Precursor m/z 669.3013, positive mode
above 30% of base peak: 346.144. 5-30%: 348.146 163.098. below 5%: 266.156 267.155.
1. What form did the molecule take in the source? [2M+Na]+
2. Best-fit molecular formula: C17H25NO3S
3. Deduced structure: C(C)(C(=O)N1CCC(CCc2ccccc2)CC1)S(C)(=O)=O
4. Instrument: Bruker timsTOF Pro 2
5. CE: 60 eV
6. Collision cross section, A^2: 268.2
